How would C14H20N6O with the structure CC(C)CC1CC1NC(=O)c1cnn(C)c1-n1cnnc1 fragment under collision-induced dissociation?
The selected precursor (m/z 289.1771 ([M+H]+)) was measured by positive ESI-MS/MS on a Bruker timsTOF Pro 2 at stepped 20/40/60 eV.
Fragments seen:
[97.1018, 3]; [114.1283, 6]; [133.0513, 2]; [134.0356, 15]; [141.1393, 3]
[149.0467, 100]; [176.0576, 47]; [193.0844, 4]; [262.1670, 2]; [289.1778, 74]
